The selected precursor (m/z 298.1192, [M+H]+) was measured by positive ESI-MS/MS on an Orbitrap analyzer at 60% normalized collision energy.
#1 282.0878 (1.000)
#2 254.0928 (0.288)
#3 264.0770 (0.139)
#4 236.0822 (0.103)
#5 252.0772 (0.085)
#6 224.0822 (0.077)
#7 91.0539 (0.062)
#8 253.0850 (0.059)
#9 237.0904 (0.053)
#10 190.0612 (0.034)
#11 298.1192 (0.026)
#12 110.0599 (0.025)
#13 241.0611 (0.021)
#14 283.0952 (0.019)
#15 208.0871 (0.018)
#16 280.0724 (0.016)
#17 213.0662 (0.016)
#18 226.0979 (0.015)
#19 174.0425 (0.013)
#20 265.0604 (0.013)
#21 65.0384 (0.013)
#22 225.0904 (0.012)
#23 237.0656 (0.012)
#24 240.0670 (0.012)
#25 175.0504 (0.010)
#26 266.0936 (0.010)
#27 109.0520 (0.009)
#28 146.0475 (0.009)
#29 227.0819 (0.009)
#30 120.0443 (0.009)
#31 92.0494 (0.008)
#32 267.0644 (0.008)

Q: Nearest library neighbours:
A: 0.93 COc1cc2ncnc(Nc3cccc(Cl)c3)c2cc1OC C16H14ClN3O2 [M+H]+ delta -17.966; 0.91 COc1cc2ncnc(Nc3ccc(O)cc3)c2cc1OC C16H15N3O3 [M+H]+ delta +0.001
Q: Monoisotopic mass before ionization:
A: 297.1113
Q: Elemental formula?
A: C16H15N3O3
Q: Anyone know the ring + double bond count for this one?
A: 11
Q: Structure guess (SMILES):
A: COc1cc2ncnc(Nc3cccc(O)c3)c2cc1OC
Q: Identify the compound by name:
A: whi-p180
